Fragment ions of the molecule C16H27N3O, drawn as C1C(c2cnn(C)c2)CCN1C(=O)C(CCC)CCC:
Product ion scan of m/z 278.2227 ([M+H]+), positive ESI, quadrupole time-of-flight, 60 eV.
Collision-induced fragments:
#MZ,Intensity
95.0606,100
123.0920,26
93.0572,26
94.0655,25
135.0918,23
77.0386,22
119.0604,20
133.0759,17
108.0810,14
83.0606,13
120.0676,12
80.0496,12
CCS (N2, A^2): 170.6
